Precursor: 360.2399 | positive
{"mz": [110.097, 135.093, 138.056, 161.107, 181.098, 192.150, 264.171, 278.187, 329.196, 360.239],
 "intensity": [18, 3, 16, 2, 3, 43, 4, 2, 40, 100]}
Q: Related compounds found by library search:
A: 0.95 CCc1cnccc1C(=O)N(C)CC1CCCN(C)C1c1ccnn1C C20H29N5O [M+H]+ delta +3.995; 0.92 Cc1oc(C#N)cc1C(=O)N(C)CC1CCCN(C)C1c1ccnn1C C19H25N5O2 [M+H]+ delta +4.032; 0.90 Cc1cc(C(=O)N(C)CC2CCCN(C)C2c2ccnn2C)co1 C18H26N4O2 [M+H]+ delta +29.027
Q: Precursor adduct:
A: [M+H]+
Q: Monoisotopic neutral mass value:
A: 359.2321
Q: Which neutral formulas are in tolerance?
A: C19H29N5O2 (+1.4 ppm), C14H29F4N5O (+5.0 ppm), C18H33NO6 (+5.1 ppm), C19H34FNO2S (+8.9 ppm), C16H30F5N3 (-9.4 ppm); 20 CHNOPSFCl formulas within 10 ppm
Q: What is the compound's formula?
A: C19H29N5O2
Q: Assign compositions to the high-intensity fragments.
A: 329.196 C18H25N4O2+; 264.171 C14H22N3O2+; 192.150 C11H18N3+; 138.056 C7H8NO2+; 110.097 C7H12N+
Q: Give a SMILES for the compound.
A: CCc1onc(C)c1C(=O)N(C)CC1CCCN(C)C1c1ccnn1C
Q: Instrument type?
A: Bruker timsTOF Pro 2
Q: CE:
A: 20 eV
Q: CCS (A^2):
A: 189.0
